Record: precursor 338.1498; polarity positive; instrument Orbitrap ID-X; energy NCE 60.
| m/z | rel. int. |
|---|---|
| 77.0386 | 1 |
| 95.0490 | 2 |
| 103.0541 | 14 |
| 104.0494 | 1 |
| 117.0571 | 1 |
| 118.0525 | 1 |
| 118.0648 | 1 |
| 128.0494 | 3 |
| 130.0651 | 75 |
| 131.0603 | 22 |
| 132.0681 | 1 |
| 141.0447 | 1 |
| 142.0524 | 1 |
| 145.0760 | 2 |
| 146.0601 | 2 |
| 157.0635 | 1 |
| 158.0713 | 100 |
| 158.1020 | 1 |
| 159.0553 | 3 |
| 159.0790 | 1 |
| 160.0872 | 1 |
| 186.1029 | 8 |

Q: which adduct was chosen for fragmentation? [M+H]+. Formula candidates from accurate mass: C19H19N3O3 (-0.3 ppm), C9H17F2N9O3 (+0.8 ppm), C13H20N7O2P (+2.7 ppm), C8H22ClF2N7O3 (-4.6 ppm); 24 CHNOPSFCl formulas within 5 ppm. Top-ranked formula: C19H19N3O3. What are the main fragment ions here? 186.1029 C11H12N3+; 158.0713 C9H8N3+. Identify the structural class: Carbonyl compounds. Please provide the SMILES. C(=O)c1c(O)cccc1OCc1cccnc1-c1ccnn1C(C)C. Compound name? Voxelotor.
